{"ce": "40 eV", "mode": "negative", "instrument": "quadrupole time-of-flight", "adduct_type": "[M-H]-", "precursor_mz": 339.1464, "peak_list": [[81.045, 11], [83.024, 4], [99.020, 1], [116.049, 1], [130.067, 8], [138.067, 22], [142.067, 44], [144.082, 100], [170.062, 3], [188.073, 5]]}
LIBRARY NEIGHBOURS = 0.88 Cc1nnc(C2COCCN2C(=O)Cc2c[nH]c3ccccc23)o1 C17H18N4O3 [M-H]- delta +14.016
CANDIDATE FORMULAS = C18H20N4O3 (+0.4 ppm), C15H21FN4O4 (-3.0 ppm), C17H25ClN2O3 (-5.0 ppm), C18H23ClF2N2 (+5.6 ppm); 50 CHNOPSFCl formulas within 10 ppm
FORMULA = C18H20N4O3
FRAGMENTS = 144.082 C10H10N-; 142.067 C10H8N-; 138.067 C6H8N3O-; 130.067 C9H8N-; 81.045 C4H5N2-
RDBE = 11
SMILES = Cc1nnc(C2COCCN2C(=O)Cc2c[nH]c3c(C)cccc23)o1
NAME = 1-[3-(5-methyl-1,3,4-oxadiazol-2-yl)morpholin-4-yl]-2-(7-methyl-1H-indol-3-yl)ethan-1-one
